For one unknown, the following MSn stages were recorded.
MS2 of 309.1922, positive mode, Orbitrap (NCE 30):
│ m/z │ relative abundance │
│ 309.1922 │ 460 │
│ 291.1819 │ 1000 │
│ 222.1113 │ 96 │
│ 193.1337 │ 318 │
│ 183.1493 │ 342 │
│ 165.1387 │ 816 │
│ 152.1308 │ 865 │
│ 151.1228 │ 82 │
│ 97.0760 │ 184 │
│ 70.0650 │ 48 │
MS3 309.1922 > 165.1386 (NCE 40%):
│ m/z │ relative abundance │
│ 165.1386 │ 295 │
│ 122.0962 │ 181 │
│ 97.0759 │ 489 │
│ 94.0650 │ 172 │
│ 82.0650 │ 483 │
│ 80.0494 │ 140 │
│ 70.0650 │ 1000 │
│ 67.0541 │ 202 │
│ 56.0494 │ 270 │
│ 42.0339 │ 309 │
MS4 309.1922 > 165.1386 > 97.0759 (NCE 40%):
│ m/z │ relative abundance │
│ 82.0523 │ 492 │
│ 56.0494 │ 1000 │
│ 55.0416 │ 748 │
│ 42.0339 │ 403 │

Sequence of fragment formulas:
C15H25N4O3+ -(C5H8N2O3)-> C10H17N2+ -(C5H8)-> C5H9N2+
Precursor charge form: [M+H]+. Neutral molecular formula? C15H24N4O3. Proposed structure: Cc1cc(NC(=O)CN2CCN(CC(O)C3CC3)CC2)no1.
